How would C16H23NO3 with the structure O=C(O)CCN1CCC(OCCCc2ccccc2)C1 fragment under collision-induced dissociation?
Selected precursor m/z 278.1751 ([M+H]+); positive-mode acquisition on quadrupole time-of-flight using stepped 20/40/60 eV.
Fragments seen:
strong (>30%): 91.055 218.154 278.176
medium (5-30%): 82.066 84.081 100.076 142.087
weak (<5%): 71.050
Collision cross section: 164.0
